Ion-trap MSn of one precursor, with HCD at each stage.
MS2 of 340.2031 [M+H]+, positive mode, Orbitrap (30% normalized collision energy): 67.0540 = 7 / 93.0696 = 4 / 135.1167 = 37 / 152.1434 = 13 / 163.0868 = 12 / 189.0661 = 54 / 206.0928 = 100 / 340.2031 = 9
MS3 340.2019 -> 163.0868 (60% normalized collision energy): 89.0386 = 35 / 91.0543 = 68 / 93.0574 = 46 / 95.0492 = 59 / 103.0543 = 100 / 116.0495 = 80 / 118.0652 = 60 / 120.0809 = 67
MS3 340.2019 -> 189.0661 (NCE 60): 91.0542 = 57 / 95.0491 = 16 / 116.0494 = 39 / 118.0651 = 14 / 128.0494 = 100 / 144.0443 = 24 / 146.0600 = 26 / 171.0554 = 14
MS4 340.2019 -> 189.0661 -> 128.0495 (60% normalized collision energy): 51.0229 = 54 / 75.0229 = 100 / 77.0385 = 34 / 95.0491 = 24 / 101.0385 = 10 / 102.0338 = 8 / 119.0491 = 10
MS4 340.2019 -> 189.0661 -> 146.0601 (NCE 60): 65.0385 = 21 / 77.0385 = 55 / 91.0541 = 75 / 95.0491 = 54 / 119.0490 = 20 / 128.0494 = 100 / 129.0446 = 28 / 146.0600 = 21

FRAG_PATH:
C20H26N3O2+ -(C11H15NO)-> C9H11N2O+
C20H26N3O2+ -(C10H17N)-> C10H9N2O2+ -(CH3NO2)-> C9H6N+
C20H26N3O2+ -(C10H17N)-> C10H9N2O2+ -(CHNO)-> C9H8NO+
FORMULA	C20H25N3O2
SMILES	O=C(Nc1ccc2c(c1)C(=O)NCC2)NC1CC2CC1C1CCCC21
